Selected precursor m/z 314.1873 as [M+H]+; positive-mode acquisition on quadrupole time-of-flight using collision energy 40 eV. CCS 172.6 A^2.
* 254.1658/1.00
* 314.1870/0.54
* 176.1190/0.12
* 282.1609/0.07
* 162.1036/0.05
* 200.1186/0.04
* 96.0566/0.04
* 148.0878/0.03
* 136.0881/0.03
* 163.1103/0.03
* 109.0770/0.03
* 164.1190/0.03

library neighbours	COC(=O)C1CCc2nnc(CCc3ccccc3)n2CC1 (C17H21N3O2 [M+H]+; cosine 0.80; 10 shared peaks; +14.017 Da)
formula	C18H23N3O2
fragments	282.1609 C17H20N3O+, 254.1658 C16H20N3+, 200.1186 C12H14N3+, 176.1190 C10H14N3+, 162.1036 C9H12N3+
groups	ester, methoxy, benzene ring
smiles	COC(=O)C1CCc2nnc(CCCc3ccccc3)n2CC1
